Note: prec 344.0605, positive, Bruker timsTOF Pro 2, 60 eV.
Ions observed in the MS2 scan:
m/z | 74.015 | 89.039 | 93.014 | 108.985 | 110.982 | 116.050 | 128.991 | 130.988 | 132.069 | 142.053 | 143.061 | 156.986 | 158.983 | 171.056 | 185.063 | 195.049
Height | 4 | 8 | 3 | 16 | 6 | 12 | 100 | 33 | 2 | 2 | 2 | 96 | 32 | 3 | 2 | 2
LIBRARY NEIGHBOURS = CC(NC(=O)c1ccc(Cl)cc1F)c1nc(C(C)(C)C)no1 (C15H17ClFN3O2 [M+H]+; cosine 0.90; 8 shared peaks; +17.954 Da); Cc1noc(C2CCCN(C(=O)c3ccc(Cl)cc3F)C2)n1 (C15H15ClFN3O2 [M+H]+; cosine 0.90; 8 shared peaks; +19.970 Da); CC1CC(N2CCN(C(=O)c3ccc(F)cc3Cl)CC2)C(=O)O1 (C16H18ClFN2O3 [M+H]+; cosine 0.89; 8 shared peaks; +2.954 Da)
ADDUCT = [M+H]+
NEUTRAL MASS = 343.0524
FORMULA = C17H11ClFN3O2
FRAGMENTS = 156.986 C7H3ClFO+; 128.991 C6H3ClF+
SMILES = Clc1ccc(F)c(C(=O)Nc2cccc(Oc3cnccn3)c2)c1
